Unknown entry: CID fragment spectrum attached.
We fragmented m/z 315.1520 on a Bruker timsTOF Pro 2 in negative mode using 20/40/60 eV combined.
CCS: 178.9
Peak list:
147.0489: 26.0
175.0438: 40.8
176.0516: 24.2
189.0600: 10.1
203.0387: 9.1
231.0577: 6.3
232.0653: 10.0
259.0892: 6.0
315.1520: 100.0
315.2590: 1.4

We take [M-H]-, so the intact neutral weighs 315.1520 + 1.0073 = 316.1593 Da.
33 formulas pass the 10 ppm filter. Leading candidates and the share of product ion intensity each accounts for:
C18H21FN2O2 +1.8 ppm, 100%
C13H22ClFN6 +4.5 ppm, 67%
C21H20N2O +5.4 ppm, 80%
C11H18F2N8O +6.7 ppm, 86%
C13H24N4O3S +7.5 ppm, 75%
Fragment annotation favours C18H21FN2O2, with a +1.8 ppm error and RDBE of 9.
Reading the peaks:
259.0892 C14H12FN2O2-, loss of C4H8
232.0653 C12H9FN2O2-, loss of C6H11
231.0577 C12H8FN2O2-, loss of C6H12
203.0387 C11H6FNO2-, loss of C7H14N
176.0516 C10H7FNO-, loss of C8H13NO
175.0438 C10H6FNO-, loss of C8H14NO
147.0489 C9H6FN-, loss of C9H14NO2
Proposed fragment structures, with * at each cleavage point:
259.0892 *N(C(=O)c1c[nH]c2c(C)cc(F)cc2c1=O)C(*)(C)C
232.0653 *CN(*)C(=O)c1c[nH]c2c(C)cc(F)cc2c1=O
231.0577 *CN(*)C(=O)c1c[nH]c2c(C)cc(F)cc2c1=O
203.0387 *C(=O)c1c[nH]c2c(C)cc(F)cc2c1=O
Formula C18H21FN2O2 - structure Cc1cc(F)cc2c(=O)c(C(=O)N3CC(C)(C)C3(C)C)c[nH]c12.
